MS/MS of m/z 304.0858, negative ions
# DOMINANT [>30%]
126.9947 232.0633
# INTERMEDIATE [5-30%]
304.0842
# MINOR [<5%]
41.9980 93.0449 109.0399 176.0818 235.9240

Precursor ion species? [M-H]-. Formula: C15H16ClN3O2. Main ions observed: 41.9980 CNO-. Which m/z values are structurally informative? 41.9980 = cyanate. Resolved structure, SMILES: Cc1cc(CNC(=O)C(C)Oc2cccc(Cl)c2)ncn1. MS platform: Orbitrap ID-X. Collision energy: stepped or merged NCE 15/20/60.
